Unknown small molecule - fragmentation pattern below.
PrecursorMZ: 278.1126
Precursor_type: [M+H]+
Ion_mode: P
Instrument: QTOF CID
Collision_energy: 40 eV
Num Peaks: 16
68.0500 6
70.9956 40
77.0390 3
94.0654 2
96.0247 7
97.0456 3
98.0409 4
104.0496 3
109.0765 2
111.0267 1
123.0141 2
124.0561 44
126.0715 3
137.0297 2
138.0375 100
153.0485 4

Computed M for [M+H]+: 278.1126 - 1.0073 = 277.1053
Candidates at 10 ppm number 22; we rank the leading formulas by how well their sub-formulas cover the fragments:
C14H16FN3S +1.5 ppm, 79%
C11H17F2N3OS -2.6 ppm, 79%
C13H21ClFNS -5.1 ppm, 75%
Coverage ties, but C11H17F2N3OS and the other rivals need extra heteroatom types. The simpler C14H16FN3S is right (+1.5 ppm; RDBE 8).
Peak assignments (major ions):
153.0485 C7H9N2S+, loss of C7H8FN
138.0375 C7H8NS+, loss of C7H9FN2
124.0561 C7H7FN+, loss of C7H10N2S
98.0409 C5H5FN+, loss of C9H12N2S
96.0247 C5H3FN+, loss of C9H14N2S
Record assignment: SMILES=CC(NCc1csc(C2CC2)n1)c1cncc(F)c1; formula=C14H16FN3S
